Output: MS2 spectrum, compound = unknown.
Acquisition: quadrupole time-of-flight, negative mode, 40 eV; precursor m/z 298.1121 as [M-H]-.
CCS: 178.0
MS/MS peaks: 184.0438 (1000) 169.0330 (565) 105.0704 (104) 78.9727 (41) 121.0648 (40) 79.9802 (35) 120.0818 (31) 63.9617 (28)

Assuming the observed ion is [M-H]-, M is 298.1121 + 1.0073 = 299.1194 Da.
Candidates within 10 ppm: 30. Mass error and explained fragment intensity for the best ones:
C14H21NO4S +0.8 ppm, 100%
C12H20F3NO2S +9.0 ppm, 100%
C10H17N7O2S +9.8 ppm, 100%
Coverage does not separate C14H21NO4S from C10H17N7O2S; the formula is C14H21NO4S (+0.8 ppm, RDBE 5).
MS2 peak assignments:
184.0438 C8H10NO2S-, loss of C6H10O2
169.0330 C8H9O2S-, loss of C6H11NO2
105.0704 C8H9-, loss of C6H11NO4S
79.9802 H2NO2S-, loss of C14H18O2
78.9727 HNO2S-, loss of C14H19O2
Bond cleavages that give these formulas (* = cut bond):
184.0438 *NS(=O)(=O)c1ccccc1CC
169.0330 *S(=O)(=O)c1ccccc1CC
105.0704 *c1ccccc1CC
79.9802 *NS(*)(=O)=O
All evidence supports C14H21NO4S with the connectivity CCc1ccccc1S(=O)(=O)NC(CC(C)C)C(=O)O.
